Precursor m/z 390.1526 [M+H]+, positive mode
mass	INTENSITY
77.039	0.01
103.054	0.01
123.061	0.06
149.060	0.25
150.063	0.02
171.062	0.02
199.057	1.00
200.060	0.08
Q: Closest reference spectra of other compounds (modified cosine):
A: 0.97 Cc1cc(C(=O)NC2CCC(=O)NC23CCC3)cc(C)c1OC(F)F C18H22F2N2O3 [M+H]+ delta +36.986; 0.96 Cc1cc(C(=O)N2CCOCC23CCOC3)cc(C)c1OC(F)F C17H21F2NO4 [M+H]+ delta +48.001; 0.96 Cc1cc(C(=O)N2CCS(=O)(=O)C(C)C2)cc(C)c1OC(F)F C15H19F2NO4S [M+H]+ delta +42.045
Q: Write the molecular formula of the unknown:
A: C21H21F2NO4
Q: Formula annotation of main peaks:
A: 199.057 C10H9F2O2+, 149.060 C9H9O2+, 123.061 C8H8F+
Q: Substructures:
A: carboxylic acid, amide, benzene ring, pyrrolidine
Q: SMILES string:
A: Cc1cc(C(=O)N2CC(C(=O)O)C(c3ccccc3)C2)cc(C)c1OC(F)F
Q: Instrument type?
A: Bruker timsTOF Pro 2
Q: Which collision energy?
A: 40 eV
Q: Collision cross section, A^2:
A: 193.9
